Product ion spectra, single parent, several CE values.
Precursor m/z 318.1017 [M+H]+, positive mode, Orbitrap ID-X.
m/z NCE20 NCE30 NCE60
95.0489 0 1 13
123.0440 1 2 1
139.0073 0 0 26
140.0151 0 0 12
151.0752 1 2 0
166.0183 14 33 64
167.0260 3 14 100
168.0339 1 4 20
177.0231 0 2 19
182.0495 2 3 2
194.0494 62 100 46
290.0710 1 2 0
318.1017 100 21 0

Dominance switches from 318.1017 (C14H16N5O2S+) to 167.0260 (C5H5N5S+) across the collision energy range.
1. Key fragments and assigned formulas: 194.0494 C7H8N5S+, 177.0231 C7H5N4S+, 168.0339 C5H6N5S+, 167.0260 C5H5N5S+, 166.0183 C5H4N5S+, 95.0489 C6H7O+
2. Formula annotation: C14H15N5O2S
3. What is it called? 8-{[2-(2-methoxyphenoxy)ethyl]thio}-9H-purin-6-amine
4. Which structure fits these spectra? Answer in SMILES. COc1ccccc1OCCSc1nc2ncnc(N)c2[nH]1
